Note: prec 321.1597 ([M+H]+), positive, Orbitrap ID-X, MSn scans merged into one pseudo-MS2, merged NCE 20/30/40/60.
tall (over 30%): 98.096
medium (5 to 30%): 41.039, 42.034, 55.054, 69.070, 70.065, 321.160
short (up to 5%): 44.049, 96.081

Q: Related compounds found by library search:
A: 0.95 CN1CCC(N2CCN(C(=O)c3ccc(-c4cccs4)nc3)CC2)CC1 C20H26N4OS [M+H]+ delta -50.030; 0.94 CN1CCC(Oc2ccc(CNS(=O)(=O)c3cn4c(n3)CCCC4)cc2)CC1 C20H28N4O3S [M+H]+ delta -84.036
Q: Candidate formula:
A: C20H20N2O2
Q: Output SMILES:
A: O=C(CN1CCCCC1)Nc1cccc2c1C(=O)c1ccccc1-2
